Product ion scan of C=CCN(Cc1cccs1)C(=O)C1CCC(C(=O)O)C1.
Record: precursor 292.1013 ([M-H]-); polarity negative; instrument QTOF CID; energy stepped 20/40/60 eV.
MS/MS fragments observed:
| ProductMz | I(rel) | label |
| ---: | ---: | ---: |
| 82.996 | 54 | C4H3S- |
| 95.050 | 3 | C6H7O- |
| 139.040 | 5 | C7H7O3- |
| 151.022 | 4 | C8H7OS- |
| 152.054 | 51 | C8H10NS- |
| 181.087 | 7 | C10H13O3- |
| 195.090 | 3 | C10H13NO3- |
| 208.098 | 2 | C11H14NO3- |
| 248.112 | 14 | C14H18NOS- |
| 251.062 | 12 | C12H13NO3S- |
| 292.102 | 100 | C15H18NO3S- |
Collision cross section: 171.4
